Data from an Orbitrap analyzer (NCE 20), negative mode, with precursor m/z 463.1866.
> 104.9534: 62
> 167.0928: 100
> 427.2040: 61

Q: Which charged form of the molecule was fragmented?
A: [M+Cl]-
Q: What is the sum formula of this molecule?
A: C21H28N6O4
Q: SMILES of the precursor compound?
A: CNC(=O)Cn1nc(NC(=O)NC(C)c2ccc(OCC(=O)NC3CC3)cc2)cc1C
